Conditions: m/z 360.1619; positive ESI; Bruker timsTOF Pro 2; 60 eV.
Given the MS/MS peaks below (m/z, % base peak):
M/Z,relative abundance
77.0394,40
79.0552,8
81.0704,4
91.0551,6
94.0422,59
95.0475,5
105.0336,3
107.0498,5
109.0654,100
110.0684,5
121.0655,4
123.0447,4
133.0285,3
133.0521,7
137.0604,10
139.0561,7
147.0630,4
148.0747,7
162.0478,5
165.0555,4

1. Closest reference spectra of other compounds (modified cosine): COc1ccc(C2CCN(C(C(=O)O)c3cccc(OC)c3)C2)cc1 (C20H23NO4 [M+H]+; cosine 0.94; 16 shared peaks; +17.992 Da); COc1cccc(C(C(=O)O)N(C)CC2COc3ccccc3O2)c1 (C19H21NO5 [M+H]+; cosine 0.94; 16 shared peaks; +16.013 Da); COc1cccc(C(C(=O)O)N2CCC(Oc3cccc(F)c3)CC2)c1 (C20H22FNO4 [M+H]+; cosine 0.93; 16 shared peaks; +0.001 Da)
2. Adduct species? [M+H]+
3. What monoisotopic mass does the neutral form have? 359.1533
4. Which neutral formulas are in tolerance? C11H25N3O10 (+1.8 ppm), C18H27F2NS2 (-1.9 ppm), C11H27FN5O3PS (-2.8 ppm), C20H22FNO4 (+3.7 ppm), C10H20F3N7O4 (+4.8 ppm); 65 CHNOPSFCl formulas within 10 ppm
5. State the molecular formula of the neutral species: C20H22FNO4
6. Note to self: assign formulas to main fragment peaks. 162.0478 C10H7FO+, 148.0747 C9H10NO+, 139.0561 C8H8FO+, 133.0521 C8H7NO+, 81.0704 C6H9+
7. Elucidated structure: COc1cccc(C(C(=O)O)N2CCC(c3ccc(OC)c(F)c3)C2)c1
8. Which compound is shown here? 2-[3-(3-fluoro-4-methoxyphenyl)pyrrolidin-1-yl]-2-(3-methoxyphenyl)acetic acid
